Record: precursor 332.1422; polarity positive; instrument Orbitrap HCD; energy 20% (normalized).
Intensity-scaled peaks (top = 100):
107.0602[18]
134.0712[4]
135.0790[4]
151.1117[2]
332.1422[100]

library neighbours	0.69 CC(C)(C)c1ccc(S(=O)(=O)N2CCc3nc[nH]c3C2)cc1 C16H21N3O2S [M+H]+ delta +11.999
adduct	[M+H]+
formula	C17H21N3O2S
fragments	135.0790 C7H9N3+, 134.0712 C7H8N3+, 107.0602 C6H7N2+
smiles	Cc1cc(C)c(C)c(S(=O)(=O)N2CCc3ncncc3C2)c1C
